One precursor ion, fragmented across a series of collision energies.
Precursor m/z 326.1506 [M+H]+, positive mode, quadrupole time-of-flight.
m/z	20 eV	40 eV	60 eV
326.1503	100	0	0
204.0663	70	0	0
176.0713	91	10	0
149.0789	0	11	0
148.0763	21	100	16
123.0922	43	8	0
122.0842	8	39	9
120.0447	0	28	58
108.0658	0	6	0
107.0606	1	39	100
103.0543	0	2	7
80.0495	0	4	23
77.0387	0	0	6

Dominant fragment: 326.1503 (C18H20N3O3+) at low energy, 107.0606 (C6H7N2+) at high energy.
Question: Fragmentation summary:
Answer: 204.0663 C11H10NO3+; 176.0713 C10H10NO2+; 148.0763 C9H10NO+; 123.0922 C7H11N2+; 122.0842 C7H10N2+; 120.0447 C7H6NO+; 107.0606 C6H7N2+; 80.0495 C5H6N+
Question: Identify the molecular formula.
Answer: C18H19N3O3
Question: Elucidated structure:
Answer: CC1Oc2ccccc2N(CC(=O)N(C)Cc2ccncc2)C1=O
Question: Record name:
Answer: N-methyl-2-(2-methyl-3-oxo-3,4-dihydro-2H-1,4-benzoxazin-4-yl)-N-[(pyridin-4-yl)methyl]acetamide
